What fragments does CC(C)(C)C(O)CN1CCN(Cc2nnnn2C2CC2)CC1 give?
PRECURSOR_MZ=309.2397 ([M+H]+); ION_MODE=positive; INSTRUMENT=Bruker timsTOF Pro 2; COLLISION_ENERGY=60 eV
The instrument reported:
**abundant [>30%]** 98.0850 [C5H10N2+]
**less abundant [5-30%]** 97.0772 [C5H9N2+],83.0622 [C4H7N2+],100.0768 [C5H10NO+],143.1189 [C7H15N2O+],86.0613 [C4H8NO+],124.1003 [C7H12N2+],111.0926 [C6H11N2+],70.0668 [C4H8N+],113.1085 [C6H13N2+],82.0663 [C5H8N+],199.1818 [C11H23N2O+]
**low abundance [<5%]** 123.0924 [C7H11N2+],109.0774 [C6H9N2+],125.1077 [C7H13N2+]
